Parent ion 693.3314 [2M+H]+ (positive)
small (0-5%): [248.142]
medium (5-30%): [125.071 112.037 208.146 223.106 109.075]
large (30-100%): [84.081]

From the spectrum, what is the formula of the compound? C15H21F3N4O2
Can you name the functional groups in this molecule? amide; secondary amine; piperidine; trifluoromethyl
Identify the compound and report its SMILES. O=C(CNCC(F)(F)F)N1CCCCC1c1nnc(C2CCC2)o1
What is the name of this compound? 1-[2-(5-cyclobutyl-1,3,4-oxadiazol-2-yl)piperidin-1-yl]-2-[(2,2,2-trifluoroethyl)amino]ethan-1-one
Instrument: Bruker timsTOF Pro 2
CE: 60 eV
Collision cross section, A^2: 246.7
